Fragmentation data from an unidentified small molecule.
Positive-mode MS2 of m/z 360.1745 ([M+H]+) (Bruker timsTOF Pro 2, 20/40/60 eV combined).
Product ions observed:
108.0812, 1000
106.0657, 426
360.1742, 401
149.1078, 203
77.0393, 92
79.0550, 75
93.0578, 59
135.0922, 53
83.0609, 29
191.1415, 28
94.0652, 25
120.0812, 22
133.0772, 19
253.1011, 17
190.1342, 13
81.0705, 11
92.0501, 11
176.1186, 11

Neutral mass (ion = [M+H]+): 360.1745 - 1.0073 = 359.1672 Da.
Of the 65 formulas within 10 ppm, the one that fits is C19H25N3O2S (+1.3 ppm, RDBE 9).
Can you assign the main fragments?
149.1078 C9H13N2+, loss of C10H13NO2S
135.0922 C8H11N2+, loss of C11H15NO2S
108.0812 C7H10N+, loss of C12H16N2O2S
106.0657 C7H8N+, loss of C12H18N2O2S
93.0578 C6H7N+, loss of C13H19N2O2S
77.0393 C6H5+, loss of C13H21N3O2S; phenyl
The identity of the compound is c1(S(=O)(=O)N2CCN(Cc3cncc(C)c3)CC2)cc(C)ccc1C, formula C19H25N3O2S.
